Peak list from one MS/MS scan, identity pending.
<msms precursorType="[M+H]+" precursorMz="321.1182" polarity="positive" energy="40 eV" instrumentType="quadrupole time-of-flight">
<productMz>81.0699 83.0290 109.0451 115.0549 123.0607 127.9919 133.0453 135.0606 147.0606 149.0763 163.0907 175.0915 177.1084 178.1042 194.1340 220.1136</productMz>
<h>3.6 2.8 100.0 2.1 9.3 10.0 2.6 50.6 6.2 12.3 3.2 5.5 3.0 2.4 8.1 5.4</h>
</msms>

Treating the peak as [M+H]+ leaves a neutral of 321.1182 - 1.0073 = 320.1109 Da.
Of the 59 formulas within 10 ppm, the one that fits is C15H17FN4OS (+0.7 ppm, RDBE 9).
Main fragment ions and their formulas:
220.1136 C13H15FNO+, loss of C2H3N3S
194.1340 C12H17FN+, loss of C3HN3OS
175.0915 C12H12F+, loss of C3H6N4OS
149.0763 C10H10F+, loss of C5H8N4OS
147.0606 C10H8F+, loss of C5H10N4OS
135.0606 C9H8F+, loss of C6H10N4OS
127.9919 C3H2N3OS+, loss of C12H16FN
123.0607 C8H8F+, loss of C7H10N4OS
109.0451 C7H6F+, loss of C8H12N4OS; fluorobenzyl
Pieces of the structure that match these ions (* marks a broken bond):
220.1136 *C(=O)N1CCC(Cc2cccc(F)c2)CC1
194.1340 *N1CCC(Cc2cccc(F)c2)CC1
175.0915 *CCC(CC*)Cc1cccc(F)c1
127.9919 *C(=O)Nc1nncs1
Conclusion: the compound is O=C(Nc1nncs1)N1CCC(Cc2cccc(F)c2)CC1, formula C15H17FN4OS.
